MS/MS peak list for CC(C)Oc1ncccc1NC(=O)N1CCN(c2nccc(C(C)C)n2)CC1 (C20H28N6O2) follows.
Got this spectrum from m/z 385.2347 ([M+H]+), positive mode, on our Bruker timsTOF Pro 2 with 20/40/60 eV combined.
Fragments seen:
207.161 100
137.035 58
164.119 55
233.140 25
149.095 11
191.130 10
190.134 8
119.024 7
Collision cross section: 185.4
